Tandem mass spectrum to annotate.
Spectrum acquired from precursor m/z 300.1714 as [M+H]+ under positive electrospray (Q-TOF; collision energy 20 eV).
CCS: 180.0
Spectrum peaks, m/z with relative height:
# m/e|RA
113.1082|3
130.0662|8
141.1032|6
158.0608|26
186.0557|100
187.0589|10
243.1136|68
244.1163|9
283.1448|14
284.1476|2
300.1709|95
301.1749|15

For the [M+H]+ case the neutral comes to 300.1714 - 1.0073 = 299.1641 Da.
Tolerance 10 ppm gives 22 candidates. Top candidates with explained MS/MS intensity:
C10H21N9S +0.2 ppm, 76%
C8H23FN7O2P +2.1 ppm, 86%
C17H21N3O2 +2.5 ppm, 86%
C9H25N5O4S +4.7 ppm, 81%
C12H22ClN7 +5.4 ppm, 83%
The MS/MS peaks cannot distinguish C17H21N3O2 from C8H23FN7O2P. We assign C17H21N3O2 (+2.5 ppm error, RDBE 9).
Annotated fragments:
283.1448 C17H19N2O2+, loss of ammonia (H3N)
243.1136 C14H15N2O2+, loss of C3H7N
186.0557 C11H8NO2+, loss of C6H14N2
158.0608 C10H8NO+, loss of C7H14N2O
130.0662 C9H8N+, loss of C8H14N2O2
Structural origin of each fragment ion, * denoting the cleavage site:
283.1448 *C(C)CN(CC(*)C)C(=O)c1oc(-c2ccccc2)nc1C
186.0557 *C(=O)c1oc(-c2ccccc2)nc1C
158.0608 *c1oc(-c2ccccc2)nc1C
Correct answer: c1cccc(-c2nc(C)c(C(=O)N3CC(C)NC(C)C3)o2)c1 with formula C17H21N3O2
Heads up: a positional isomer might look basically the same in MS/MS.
